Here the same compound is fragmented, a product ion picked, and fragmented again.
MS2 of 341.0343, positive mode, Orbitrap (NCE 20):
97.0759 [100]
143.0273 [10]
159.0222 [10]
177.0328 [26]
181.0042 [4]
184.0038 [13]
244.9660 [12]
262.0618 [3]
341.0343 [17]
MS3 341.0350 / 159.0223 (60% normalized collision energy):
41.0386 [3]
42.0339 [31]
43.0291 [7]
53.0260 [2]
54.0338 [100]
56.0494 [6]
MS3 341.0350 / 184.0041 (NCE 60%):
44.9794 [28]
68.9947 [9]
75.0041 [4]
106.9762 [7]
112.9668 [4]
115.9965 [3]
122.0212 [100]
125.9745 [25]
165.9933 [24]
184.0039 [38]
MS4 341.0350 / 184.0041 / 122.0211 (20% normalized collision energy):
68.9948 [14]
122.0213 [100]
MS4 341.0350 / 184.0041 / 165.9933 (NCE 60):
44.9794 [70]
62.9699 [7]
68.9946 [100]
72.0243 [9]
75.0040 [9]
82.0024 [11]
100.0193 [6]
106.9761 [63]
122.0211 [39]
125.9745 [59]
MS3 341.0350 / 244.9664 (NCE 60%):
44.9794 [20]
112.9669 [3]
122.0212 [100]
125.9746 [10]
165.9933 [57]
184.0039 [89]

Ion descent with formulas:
C10H12F3N4O2S2+, minus C5H5F3N2S gives C5H7N2O2S+
C10H12F3N4O2S2+, minus C5H8N2 gives C5H4F3N2O2S2+
Adduct	[M+H]+
Formula	C10H11F3N4O2S2
Smiles	Cc1cnn(C)c1S(=O)(=O)NCc1nc(C(F)(F)F)cs1
